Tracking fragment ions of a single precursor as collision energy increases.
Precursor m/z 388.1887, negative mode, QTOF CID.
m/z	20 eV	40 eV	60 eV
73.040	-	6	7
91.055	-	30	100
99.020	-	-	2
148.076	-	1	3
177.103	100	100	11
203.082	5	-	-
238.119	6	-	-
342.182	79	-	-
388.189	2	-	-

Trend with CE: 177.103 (C10H13N2O-) dominant early, 91.055 (C7H7-) dominant late.
Question: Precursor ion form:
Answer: [M+HCOO]-
Question: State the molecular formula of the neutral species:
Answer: C19H25N3O3
Question: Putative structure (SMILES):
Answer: c1c(C)oc(C)c1C(C)NC(=O)NCC(=O)NCCc1ccccc1
